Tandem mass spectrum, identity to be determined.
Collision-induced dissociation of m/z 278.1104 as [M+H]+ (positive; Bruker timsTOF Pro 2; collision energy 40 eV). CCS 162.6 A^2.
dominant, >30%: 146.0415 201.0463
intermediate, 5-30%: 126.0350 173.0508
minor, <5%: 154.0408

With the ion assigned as [M+H]+, the free molecule has mass 278.1104 - 1.0073 = 277.1031.
The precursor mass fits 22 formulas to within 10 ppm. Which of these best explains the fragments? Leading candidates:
C16H17ClFN -0.8 ppm, 100%
C14H13F2N3O +1.6 ppm, 100%
C17H12FN3 +5.8 ppm, 100%
C7H10F3N9 +7.2 ppm, 100%
Fragment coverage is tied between C14H13F2N3O and C17H12FN3; the assignment is C14H13F2N3O (+1.6 ppm, RDBE 9).
Working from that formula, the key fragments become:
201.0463 C11H6FN2O+, loss of C3H8FN
173.0508 C10H6FN2+, loss of C4H8FNO
Substructure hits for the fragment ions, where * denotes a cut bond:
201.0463 *C(=O)c1ccc(-c2cncnc2)cc1F
173.0508 *c1ccc(-c2cncnc2)cc1F
What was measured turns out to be c1(F)cc(-c2cncnc2)ccc1C(=O)NCC(C)F, i.e. C14H13F2N3O.
